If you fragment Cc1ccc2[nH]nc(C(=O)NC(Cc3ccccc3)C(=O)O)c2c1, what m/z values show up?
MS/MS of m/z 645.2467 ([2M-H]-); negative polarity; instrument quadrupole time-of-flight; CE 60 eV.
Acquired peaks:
278.132	392
190.053	179
174.069	488
164.075	170
147.048	89
131.063	999
130.042	100
Ion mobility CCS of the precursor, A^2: 251.4
